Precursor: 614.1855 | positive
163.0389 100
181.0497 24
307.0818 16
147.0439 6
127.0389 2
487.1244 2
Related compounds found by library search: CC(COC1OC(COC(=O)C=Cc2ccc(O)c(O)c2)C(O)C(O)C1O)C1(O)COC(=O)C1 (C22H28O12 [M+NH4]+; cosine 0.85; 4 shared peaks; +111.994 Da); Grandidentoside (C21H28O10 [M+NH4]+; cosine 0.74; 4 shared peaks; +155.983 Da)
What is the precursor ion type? [M+NH4]+
What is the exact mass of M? 596.1530
State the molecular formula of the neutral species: C30H28O13
What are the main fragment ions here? 307.0818 C15H15O7+, 181.0497 C9H9O4+, 163.0389 C9H7O3+, 147.0439 C9H7O2+
Any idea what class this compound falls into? Lipids and lipid-like molecules > Saccharolipids
Q: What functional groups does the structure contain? ester; ketone; phenol; alcohol; benzene ring
Inferred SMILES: O=C1C=CC(O)(C=CC(=O)OCC2OC(Oc3ccc(O)cc3)C(O)C(OC(=O)C=CC3(O)C=CC(=O)C=C3)C2O)C=C1
Instrument: Orbitrap ID-X
Energy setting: NCE 15%
